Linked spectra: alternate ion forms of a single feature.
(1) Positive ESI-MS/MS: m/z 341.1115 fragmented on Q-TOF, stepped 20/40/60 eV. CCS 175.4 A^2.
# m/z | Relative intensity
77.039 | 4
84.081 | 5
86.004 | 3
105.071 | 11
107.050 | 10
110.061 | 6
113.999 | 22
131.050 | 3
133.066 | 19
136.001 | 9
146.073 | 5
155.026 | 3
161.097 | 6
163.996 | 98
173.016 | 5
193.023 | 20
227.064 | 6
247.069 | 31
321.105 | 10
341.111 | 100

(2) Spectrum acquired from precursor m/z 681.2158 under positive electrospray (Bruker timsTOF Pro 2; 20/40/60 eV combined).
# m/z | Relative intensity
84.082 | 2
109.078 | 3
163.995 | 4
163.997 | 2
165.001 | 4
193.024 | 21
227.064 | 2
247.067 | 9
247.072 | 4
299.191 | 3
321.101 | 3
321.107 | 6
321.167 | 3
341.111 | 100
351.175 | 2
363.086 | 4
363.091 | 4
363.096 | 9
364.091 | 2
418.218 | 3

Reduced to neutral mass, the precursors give 340.1042 from 341.1115 as [M+H]+; 340.1043 from 681.2158 as [2M+H]+.
FORMULA	C16H15F3N2O3
FRAGMENTS	from the [M+H]+ precursor, 321.105 C16H15F2N2O3+; 247.069 C10H10F3N2O2+; 193.023 C6H4F3N2O2+; 163.996 C5HF3NO2+; 136.001 C4HF3NO+
SMILES	O=C(c1ncoc1C(F)(F)F)N1CCC(c2ccc(O)cc2)CC1
